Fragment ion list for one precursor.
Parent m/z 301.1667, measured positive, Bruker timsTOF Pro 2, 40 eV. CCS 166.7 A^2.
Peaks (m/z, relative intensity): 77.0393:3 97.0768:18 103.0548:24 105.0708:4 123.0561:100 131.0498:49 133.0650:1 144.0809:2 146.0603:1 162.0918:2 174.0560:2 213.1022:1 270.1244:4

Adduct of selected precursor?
[M+H]+
Proposed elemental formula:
C16H20N4O2
Q: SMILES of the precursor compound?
CNC(=O)c1cccc(CCNC(=O)c2cn(C)nc2C)c1
